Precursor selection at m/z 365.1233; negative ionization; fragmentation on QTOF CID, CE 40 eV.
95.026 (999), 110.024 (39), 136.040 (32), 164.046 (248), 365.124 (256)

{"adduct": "[M-H]-", "formula": "C17H17F3N4O2", "fragments": "164.046 C7H6N3O2-", "smiles": "O=C(NC1CCN(Cc2ccc(C(F)(F)F)cc2)C1)c1ccc(=O)[nH]n1"}
